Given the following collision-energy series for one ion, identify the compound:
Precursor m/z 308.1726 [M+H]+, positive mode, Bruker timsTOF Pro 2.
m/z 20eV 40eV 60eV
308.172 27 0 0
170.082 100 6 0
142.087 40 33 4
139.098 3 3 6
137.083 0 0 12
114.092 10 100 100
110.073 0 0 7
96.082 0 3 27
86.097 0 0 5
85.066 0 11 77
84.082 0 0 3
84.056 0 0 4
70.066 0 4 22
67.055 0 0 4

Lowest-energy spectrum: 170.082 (C8H12NO3+) on top. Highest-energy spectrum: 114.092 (C6H12NO+) on top.
fragments: 170.082 C8H12NO3+; 142.087 C7H12NO2+; 137.083 C6H9N4+; 114.092 C6H12NO+; 96.082 C6H10N+; 85.066 C5H9O+; 70.066 C4H8N+
formula: C14H21N5O3
smiles: Cc1nc2n(n1)CCN(C(=O)CN1CCCCC(O)C1=O)C2
